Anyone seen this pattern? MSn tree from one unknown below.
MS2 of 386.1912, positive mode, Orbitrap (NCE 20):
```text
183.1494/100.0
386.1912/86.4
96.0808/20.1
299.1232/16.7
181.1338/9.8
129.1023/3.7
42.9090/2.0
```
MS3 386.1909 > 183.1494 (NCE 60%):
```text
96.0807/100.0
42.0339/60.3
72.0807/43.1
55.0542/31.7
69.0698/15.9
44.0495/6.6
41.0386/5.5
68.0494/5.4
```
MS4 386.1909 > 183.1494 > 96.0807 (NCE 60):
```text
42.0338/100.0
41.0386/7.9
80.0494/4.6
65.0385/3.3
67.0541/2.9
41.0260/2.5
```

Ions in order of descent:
C16H23F3N7O+ -(C6H4F3N5)-> C10H19N2O+ -(C4H9NO)-> C6H10N+
{"adduct": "[M+H]+", "formula": "C16H22F3N7O", "smiles": "CCCNC(=O)CN1CCC(Nc2cc(C(F)(F)F)nc3ncnn23)CC1"}
